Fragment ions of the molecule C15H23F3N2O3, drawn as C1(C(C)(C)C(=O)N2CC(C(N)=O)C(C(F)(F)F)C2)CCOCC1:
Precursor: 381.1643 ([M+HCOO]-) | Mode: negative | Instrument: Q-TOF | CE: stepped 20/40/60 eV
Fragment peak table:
315.1529 999 <C15H21F2N2O3->, 170.1187 554 <C9H16NO2->, 275.1408 527, 295.1470 504, 335.1592 346 <C15H22F3N2O3->, 92.0147 145 <C5H2NO->, 112.0210 116, 122.0244 58 <C6H4NO2->
Ion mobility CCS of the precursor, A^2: 177.6
